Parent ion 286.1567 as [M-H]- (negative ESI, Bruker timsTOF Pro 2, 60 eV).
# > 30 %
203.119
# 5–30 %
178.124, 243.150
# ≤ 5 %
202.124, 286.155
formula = C16H21N3O2
name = N-(6-methyl-2-oxo-1,2-dihydropyrimidin-4-yl)adamantane-1-carboxamide
smiles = C12CC3CC(C1)CC(C(=O)Nc1cc(C)[nH]c(=O)n1)(C3)C2
